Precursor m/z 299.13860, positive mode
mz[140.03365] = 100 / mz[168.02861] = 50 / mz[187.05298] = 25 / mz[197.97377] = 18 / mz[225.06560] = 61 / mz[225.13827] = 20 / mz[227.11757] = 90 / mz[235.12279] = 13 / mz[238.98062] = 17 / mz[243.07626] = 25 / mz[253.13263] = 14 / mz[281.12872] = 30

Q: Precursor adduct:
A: [M+H]+
Q: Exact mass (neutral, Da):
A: 298.1317
Q: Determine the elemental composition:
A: C17H18N2O3
Q: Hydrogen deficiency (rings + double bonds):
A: 10
Q: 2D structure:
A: CCCCN(C(=O)c1cccc(C(=O)O)n1)c1ccccc1
Q: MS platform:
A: Orbitrap ID-X
Q: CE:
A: NCE 30
